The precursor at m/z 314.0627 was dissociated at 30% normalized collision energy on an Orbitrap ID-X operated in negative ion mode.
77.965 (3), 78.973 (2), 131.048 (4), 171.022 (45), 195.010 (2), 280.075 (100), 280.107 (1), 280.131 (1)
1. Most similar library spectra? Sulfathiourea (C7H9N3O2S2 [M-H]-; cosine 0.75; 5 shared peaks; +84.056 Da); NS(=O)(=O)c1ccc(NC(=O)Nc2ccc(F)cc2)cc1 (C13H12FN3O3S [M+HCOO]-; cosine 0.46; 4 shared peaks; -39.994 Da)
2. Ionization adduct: [M-H]-
3. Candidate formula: C12H17N3O3S2
4. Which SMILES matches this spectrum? NS(=O)(=O)c1ccc(NC(=S)NCC2CCCO2)cc1
